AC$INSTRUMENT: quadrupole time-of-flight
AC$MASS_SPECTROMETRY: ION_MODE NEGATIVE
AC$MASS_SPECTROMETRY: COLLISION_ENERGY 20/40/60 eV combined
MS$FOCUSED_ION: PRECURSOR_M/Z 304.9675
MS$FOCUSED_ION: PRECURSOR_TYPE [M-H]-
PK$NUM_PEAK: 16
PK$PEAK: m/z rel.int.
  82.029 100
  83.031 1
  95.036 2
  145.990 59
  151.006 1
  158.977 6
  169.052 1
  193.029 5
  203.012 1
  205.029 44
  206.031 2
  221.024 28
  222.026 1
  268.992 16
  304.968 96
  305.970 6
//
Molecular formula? C9H8Cl2N4O2S. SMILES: c1(Cl)cccc(Cl)c1CS(=O)(=O)Nc1nnc[nH]1.
